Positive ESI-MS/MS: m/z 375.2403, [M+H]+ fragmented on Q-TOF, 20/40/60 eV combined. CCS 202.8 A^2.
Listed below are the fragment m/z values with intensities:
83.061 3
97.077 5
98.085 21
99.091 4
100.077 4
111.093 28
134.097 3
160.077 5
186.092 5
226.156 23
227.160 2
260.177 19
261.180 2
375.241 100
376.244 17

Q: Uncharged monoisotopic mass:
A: 374.2318
Q: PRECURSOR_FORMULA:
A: C20H31N4O3+
Q: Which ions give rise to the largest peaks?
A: 260.177 C15H22N3O+; 226.156 C11H20N3O2+; 186.092 C12H12NO+; 160.077 C10H10NO+; 111.093 C6H11N2+; 100.077 C5H10NO+; 98.085 C5H10N2+; 97.077 C5H9N2+
Q: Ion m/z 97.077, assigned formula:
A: C5H9N2+
Q: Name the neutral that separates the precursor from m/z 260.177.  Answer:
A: C5H9NO2
Q: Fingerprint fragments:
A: 100.077 = methylene-morpholinium
Q: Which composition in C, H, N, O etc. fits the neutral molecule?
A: C20H30N4O3
Q: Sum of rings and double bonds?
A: 8
Q: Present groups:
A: amide, tertiary amine, benzene ring, piperazine, morpholine
Q: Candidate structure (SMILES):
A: C1CN(C(=O)CN2CCN(CC(=O)Nc3ccc(C)c(C)c3)CC2)CCO1
